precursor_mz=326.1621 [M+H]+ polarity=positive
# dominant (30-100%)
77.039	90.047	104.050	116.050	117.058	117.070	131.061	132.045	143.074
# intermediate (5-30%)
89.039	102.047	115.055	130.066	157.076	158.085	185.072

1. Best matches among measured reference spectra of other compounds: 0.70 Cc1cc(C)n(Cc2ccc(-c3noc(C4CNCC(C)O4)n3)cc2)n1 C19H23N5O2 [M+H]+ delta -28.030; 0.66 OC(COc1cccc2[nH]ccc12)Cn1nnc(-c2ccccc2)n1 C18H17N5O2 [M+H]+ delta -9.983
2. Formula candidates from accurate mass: C17H19N5O2 (+2.9 ppm), C14H23ClF3N3 (+4.8 ppm), C15H29Cl2NO2 (-8.3 ppm); 30 CHNOPSFCl formulas within 10 ppm
3. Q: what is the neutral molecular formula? C17H19N5O2
4. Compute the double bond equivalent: 11
5. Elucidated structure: Cc1cc(C)n(Cc2cccc(-c3noc(CCC(N)=O)n3)c2)n1
6. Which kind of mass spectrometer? Bruker timsTOF Pro 2
7. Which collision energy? 60 eV
8. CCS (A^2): 176.7
